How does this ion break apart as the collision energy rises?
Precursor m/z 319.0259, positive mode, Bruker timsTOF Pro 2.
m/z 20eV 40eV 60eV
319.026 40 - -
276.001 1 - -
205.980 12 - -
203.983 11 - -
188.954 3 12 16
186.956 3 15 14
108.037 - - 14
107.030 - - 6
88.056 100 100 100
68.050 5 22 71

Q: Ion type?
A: [M+H]+
Q: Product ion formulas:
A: 186.956 C7H5BrF+; 108.037 C7H5F+; 88.056 C4H7FN+; 68.050 C4H6N+
Q: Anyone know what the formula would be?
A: C12H13BrF2N2O
Q: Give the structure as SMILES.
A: O=C(NCc1cc(Br)ccc1F)C1CC(F)CN1
